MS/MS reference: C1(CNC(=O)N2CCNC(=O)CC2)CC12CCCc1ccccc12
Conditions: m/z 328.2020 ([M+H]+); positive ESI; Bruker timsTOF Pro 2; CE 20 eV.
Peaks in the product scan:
#m/z,intensidade,atribuição
86.060,0.236,C4H8NO+
99.055,0.037,C4H7N2O+
115.087,1.000,C5H11N2O+
158.093,0.051,C6H12N3O2+
170.093,0.057,C7H12N3O2+
171.117,0.156,C13H15+
214.123,0.464,C14H16NO+
328.202,0.207,C19H26N3O2+
CCS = 175.1
